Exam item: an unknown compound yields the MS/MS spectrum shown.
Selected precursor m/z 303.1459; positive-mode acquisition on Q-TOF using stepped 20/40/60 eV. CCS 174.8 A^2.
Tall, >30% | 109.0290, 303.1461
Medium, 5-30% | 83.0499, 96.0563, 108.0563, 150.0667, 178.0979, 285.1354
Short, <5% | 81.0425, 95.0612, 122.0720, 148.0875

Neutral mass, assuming [M+H]+: 303.1459 - 1.0073 = 302.1386 Da.
32 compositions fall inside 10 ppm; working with C15H18N4O3 (+2.4 ppm; RDBE 9).
Fragment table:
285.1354 C15H17N4O2+, loss of water (H2O)
178.0979 C9H12N3O+, loss of C6H7NO2
109.0290 C6H5O2+, loss of C9H14N4O
108.0563 C5H6N3+, loss of C10H13NO3
96.0563 C4H6N3+, loss of C11H13NO3
Fragment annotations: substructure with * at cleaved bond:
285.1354 *CCC(NC(=O)c1cocc1C)C(C*)Nc1ccncn1
178.0979 *C1CCOCC1Nc1ccncn1
109.0290 *C(=O)c1cocc1C
108.0563 *C(*)Nc1ccncn1
Matched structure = 4-methyl-N-[(3S,4S)-3-[(pyrimidin-4-yl)amino]oxan-4-yl]furan-3-carboxamide, C15H18N4O3, Cc1cocc1C(=O)NC1CCOCC1Nc1ccncn1
Why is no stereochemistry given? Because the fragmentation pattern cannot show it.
